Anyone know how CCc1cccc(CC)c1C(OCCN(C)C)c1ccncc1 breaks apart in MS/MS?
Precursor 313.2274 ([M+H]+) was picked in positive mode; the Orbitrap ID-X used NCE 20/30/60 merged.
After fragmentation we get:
strong (>30%): 208.1119 224.1434
medium (5-30%): 180.0806 194.0963 195.1042 209.1200 222.1279
weak (<5%): 110.0598 169.1011 197.1325 207.1042
